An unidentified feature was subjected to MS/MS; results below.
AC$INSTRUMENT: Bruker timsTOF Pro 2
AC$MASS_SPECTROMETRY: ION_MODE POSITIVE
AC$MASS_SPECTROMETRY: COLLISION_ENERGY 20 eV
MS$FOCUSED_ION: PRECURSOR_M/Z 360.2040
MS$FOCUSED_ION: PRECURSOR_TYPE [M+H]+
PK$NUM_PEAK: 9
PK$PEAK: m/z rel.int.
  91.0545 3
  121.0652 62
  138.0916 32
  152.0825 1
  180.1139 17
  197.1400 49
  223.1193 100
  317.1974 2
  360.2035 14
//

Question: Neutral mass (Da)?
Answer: 359.1957
Question: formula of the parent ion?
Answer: C18H26N5O3+
Question: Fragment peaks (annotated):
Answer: 223.1193 C10H15N4O2+, 197.1400 C9H17N4O+, 121.0652 C8H9O+
Question: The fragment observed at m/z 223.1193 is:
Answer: C10H15N4O2+
Question: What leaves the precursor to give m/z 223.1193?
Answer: C8H11NO
Question: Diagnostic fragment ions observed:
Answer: 91.0545 = benzyl/tropylium
Question: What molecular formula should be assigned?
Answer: C18H25N5O3
Question: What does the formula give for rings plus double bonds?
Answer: 9
Question: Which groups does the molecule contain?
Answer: methoxy, urea, benzene ring
Question: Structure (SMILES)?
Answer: COc1ccccc1CNC(=O)NCCCn1nc2n(c1=O)CCCC2
Question: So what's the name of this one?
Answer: 1-[(2-methoxyphenyl)methyl]-3-(3-{3-oxo-2H,3H,5H,6H,7H,8H-[1,2,4]triazolo[4,3-a]pyridin-2-yl}propyl)urea
